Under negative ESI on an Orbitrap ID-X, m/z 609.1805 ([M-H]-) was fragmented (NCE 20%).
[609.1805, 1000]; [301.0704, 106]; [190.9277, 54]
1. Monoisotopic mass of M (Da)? 610.1898
2. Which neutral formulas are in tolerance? C20H30Cl2F6N10O (-1.2 ppm), C24H29F2N8O7P (+2.1 ppm), C28H34O15 (-3.3 ppm); 443 CHNOPSFCl formulas within 5 ppm
3. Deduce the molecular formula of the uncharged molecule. C28H34O15
4. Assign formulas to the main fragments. 301.0704 C16H13O6-
5. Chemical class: Phenylpropanoids and polyketides > Flavonoids > Flavonoid glycosides
6. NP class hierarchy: Shikimates and Phenylpropanoids / Flavonoids / Flavanones
7. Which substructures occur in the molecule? ketone; phenol; alcohol; methoxy; glycoside; benzene ring
8. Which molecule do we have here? Neohesperidin
9. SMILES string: COc1ccc(C2CC(=O)c3c(O)cc(OC4OC(CO)C(O)C(O)C4OC4OC(C)C(O)C(O)C4O)cc3O2)cc1O
10. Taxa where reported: Citrus reticulata, Citrus deliciosa, Citrus maxima, among others
